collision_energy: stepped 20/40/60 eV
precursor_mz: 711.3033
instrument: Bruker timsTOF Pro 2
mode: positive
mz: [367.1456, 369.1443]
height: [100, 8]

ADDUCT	[2M+Na]+
FORMULA	C19H24N2O2S
